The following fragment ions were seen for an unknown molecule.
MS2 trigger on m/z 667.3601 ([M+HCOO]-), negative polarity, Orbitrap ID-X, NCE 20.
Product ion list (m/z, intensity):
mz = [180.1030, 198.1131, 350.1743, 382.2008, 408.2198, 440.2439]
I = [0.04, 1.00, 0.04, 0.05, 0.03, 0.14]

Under [M+HCOO]-, neutral M equals 667.3601 - 44.9982 = 622.3619 Da.
There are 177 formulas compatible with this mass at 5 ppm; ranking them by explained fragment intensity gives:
C36H50N2O7 +0.2 ppm, 100%
C31H47N10O2P -0.3 ppm, 100%
C26H48F2N8O7 +0.8 ppm, 100%
Tied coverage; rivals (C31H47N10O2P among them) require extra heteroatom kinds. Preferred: C36H50N2O7, +0.2 ppm, RDBE 13.
Fragment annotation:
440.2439 C26H34NO5-, loss of C11H17NO4
408.2198 C25H30NO4-, loss of C12H21NO5
198.1131 C10H16NO3-, loss of C27H35NO6
180.1030 C10H14NO2-, loss of C27H37NO7
Matched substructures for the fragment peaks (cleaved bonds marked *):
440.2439 *OC1CC=CC=CC=CC(OC)CC(=O)Nc2cc(O)cc(c2)CCC=C(C)C(O)C1C
198.1131 *OC(=O)C(C)NC(=O)C1CCCCC1
180.1030 *C(=O)C(C)NC(=O)C1CCCCC1
The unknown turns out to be Trienomycin A; its formula is C36H50N2O7 and its SMILES is COC1C=CC=CC=CCC(OC(=O)C(C)NC(=O)C2CCCCC2)C(C)C(O)C(C)=CCCc2cc(O)cc(c2)NC(=O)C1.
NP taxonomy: Polyketides / Macrolides
Genus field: Streptomyces
